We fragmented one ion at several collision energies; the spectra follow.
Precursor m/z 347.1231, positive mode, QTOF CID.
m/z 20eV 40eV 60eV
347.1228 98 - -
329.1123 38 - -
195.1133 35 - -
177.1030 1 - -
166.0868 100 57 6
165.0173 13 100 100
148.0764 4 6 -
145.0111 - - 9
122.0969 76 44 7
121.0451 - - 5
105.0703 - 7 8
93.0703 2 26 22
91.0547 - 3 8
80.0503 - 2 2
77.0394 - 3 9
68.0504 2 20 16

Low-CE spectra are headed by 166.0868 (C9H12NO2+); high-CE spectra are headed by 165.0173 (C9H6FS+).
Ion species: [M+H]+
Composition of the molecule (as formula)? C18H19FN2O2S
Structure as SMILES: O=C(NCc1cc2cc(F)ccc2s1)N1CC2CC3CC2C1C3O
What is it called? N-[(5-fluoro-1-benzothiophen-2-yl)methyl]-2-hydroxy-4-azatricyclo[4.2.1.0,3,7]nonane-4-carboxamide
